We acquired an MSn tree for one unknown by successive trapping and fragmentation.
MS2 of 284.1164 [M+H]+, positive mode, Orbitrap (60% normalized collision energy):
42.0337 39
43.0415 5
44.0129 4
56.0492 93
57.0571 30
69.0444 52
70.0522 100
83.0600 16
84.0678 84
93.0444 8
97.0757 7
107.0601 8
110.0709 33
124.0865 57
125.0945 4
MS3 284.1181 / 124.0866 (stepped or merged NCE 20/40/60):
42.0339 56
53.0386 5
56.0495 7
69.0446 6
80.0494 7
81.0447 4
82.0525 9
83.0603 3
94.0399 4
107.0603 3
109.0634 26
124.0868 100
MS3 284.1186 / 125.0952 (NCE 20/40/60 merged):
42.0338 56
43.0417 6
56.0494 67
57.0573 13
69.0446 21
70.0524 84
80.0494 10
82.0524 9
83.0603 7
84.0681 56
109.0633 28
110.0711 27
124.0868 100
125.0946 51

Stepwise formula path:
C11H18N5O2S+, minus C5H8N2O2S gives C6H10N3+
{"formula": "C11H17N5O2S", "smiles": "CCc1nn(C)cc1NS(=O)(=O)c1c(C)cnn1C"}
